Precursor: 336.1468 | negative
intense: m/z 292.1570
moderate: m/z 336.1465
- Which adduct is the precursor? [M-H]-
- Mass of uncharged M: 337.1539
- Anyone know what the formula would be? C18H19N5O2
- Annotate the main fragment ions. 292.1570 C17H18N5-
- What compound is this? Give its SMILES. CC(C)n1ncc2c(C(=O)O)cc(C=Cc3cc4n(n3)CCC4)nc21
- Instrument: Bruker timsTOF Pro 2
- CE: 20 eV
- CCS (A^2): 212.0
